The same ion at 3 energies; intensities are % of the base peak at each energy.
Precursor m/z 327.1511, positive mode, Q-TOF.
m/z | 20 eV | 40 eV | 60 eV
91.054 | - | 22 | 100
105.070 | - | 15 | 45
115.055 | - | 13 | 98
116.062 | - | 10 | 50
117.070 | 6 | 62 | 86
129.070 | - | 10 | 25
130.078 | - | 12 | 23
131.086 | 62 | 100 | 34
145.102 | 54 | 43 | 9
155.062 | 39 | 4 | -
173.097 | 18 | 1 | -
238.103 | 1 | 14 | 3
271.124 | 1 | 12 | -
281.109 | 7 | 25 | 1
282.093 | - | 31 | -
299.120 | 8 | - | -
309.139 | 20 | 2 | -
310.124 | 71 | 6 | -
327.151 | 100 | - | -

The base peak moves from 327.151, C19H20FN2O2+, at the lowest energy to 91.054, C7H7+, at the highest.
Which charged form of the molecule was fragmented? [M+H]+
Based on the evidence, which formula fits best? C19H19FN2O2
Structural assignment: Cc1cccc(C2(C(=O)Nc3ccc(F)c(C(N)=O)c3)CCC2)c1
Known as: 2-fluoro-5-[1-(3-methylphenyl)cyclobutaneamido]benzamide
